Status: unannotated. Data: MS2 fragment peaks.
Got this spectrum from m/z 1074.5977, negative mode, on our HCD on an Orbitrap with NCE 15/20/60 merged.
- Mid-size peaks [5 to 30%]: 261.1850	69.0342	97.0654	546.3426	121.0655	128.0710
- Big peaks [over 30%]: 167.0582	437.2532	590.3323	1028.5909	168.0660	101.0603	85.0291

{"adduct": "[M+HCOO]-", "formula": "C56H87NO16", "smiles": "COC1CC2CCC(C)C(O)(O2)C(=O)C(=O)N2CCCCC2C(=O)OC(C(C)CC2CCC(OC(=O)C(C)(CO)CO)C(OC)C2)CC(=O)C(C)C=C(C)C(O)C(OC)C(=O)C(C)CC(C)C=CC=CC=C1C", "name": "Temsirolimus"}
